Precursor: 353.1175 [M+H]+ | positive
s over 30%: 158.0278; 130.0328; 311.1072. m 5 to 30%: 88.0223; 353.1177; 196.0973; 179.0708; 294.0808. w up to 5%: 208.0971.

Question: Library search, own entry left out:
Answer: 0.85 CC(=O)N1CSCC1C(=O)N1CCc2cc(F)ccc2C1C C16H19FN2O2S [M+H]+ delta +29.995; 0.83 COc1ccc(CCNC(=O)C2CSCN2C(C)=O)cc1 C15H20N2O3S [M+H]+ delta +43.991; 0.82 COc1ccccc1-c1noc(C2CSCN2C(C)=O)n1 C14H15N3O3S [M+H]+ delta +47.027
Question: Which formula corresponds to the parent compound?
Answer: C16H20N2O5S
Question: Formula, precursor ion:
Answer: C16H21N2O5S+
Question: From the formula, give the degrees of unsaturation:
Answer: 8
Question: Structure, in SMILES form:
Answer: CC(=O)N1CSCC1C(=O)NCCc1ccc(OCC(=O)O)cc1
Question: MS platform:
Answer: Bruker timsTOF Pro 2
Question: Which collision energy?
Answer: 20 eV
Question: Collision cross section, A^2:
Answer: 170.4
